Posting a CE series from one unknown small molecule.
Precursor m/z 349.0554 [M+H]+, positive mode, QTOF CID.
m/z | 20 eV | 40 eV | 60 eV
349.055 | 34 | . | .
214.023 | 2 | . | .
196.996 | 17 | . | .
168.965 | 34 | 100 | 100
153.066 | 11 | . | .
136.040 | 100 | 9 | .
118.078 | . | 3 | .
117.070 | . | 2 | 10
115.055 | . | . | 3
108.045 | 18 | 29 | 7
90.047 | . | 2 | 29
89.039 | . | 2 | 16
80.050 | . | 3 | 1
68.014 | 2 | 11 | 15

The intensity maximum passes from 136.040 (C7H6NO2+) at low energy to 168.965 (C7H6Br+) at high energy.
fragments: 196.996 C9H10Br+; 168.965 C7H6Br+; 153.066 C7H9N2O2+; 136.040 C7H6NO2+; 108.045 C6H6NO+; 90.047 C7H6+; 89.039 C7H5+; 68.014 C3H2NO+
formula: C16H17BrN2O2
smiles: CC(Cc1ccccc1Br)NC(=O)c1conc1C1CC1
name: N-[1-(2-bromophenyl)propan-2-yl]-3-cyclopropyl-1,2-oxazole-4-carboxamide
